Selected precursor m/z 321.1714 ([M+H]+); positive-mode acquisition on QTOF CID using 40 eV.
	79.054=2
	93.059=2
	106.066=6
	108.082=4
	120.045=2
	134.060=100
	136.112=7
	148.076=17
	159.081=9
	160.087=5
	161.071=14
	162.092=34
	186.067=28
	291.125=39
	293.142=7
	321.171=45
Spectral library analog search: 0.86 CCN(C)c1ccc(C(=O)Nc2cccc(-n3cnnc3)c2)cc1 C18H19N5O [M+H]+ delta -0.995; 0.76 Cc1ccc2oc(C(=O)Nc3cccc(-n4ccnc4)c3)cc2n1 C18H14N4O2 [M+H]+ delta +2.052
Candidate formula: C19H20N4O
Functional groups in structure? amide, aniline nitrogen, benzene ring, imidazole
Annotated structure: CCN(C)c1ccc(C(=O)Nc2cccc(-n3ccnc3)c2)cc1
Library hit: 4-[ethyl(methyl)amino]-N-[3-(1H-imidazol-1-yl)phenyl]benzamide
